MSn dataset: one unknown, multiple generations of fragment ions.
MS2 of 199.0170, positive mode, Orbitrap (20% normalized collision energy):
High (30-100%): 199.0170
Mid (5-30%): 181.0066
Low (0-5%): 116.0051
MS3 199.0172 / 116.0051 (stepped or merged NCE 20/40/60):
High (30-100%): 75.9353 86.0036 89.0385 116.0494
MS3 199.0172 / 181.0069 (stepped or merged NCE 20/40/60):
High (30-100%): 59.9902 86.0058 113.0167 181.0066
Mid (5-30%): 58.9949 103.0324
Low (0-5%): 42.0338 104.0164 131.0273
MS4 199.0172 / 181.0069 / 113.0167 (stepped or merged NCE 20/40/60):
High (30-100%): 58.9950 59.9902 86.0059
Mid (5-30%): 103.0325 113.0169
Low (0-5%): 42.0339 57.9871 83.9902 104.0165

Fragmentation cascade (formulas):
C7H7N2O3S+, minus H2O gives C7H5N2O2S+, minus C3O2 gives C4H5N2S+
1. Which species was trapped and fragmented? [M+H]+
2. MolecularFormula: C7H6N2O3S
3. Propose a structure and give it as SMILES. O=C(O)c1cnc2n(c1=O)CCS2
